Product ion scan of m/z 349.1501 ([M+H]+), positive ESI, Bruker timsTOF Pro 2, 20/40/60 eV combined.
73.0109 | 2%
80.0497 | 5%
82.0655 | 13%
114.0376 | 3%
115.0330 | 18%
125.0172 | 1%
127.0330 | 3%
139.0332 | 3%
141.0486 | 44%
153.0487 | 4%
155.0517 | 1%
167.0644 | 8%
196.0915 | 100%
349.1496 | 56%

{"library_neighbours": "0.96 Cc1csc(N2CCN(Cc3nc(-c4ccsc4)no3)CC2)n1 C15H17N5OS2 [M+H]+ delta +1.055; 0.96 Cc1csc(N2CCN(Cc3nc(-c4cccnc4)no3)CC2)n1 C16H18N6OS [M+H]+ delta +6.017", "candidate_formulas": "C11H20F4N4O4 (+2.2 ppm), C17H21FN4OS (+2.3 ppm), C15H23F2N2O3P (+4.0 ppm), C10H26Cl2N6O3 (-4.4 ppm); 67 CHNOPSFCl formulas within 10 ppm", "formula": "C17H21FN4OS", "fragments": "141.0486 C6H9N2S+; 82.0655 C5H8N+; 80.0497 C5H6N+", "groups": "amide, tertiary amine, benzene ring, piperazine, thiazole, aryl fluoride", "smiles": "Cc1cnc(N2CCN(CCC(=O)Nc3ccccc3F)CC2)s1"}
